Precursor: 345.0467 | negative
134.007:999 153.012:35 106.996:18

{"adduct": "[M-H]-", "formula": "C17H15ClN2O2S", "fragments": "153.012 C8H6ClO-, 134.007 C7H4NS-", "groups": "amide, alcohol, benzene ring, aryl chloride", "smiles": "O=C(NCC(CO)c1ccc(Cl)cc1)c1snc2ccccc12", "instrument": "Bruker timsTOF Pro 2", "collision_energy": "40 eV", "ccs": "200.4"}
